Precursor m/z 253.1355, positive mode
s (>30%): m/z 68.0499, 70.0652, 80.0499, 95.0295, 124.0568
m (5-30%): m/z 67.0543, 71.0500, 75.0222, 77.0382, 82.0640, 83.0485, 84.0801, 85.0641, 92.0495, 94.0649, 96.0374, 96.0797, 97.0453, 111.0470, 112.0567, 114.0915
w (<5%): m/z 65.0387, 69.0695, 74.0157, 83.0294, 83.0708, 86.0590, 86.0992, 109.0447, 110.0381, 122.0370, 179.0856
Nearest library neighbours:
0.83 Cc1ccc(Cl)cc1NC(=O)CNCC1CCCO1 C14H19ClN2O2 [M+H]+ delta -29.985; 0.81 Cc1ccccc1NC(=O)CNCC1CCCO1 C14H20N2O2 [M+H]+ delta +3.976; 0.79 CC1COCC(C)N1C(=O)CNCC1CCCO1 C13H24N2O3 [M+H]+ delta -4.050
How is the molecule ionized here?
[M+H]+
Predicted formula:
C13H17FN2O2
Suggested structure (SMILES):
O=C(CNCC1CCCO1)Nc1ccc(F)cc1
Instrument:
Bruker timsTOF Pro 2
Which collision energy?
60 eV
Collision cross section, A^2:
161.7
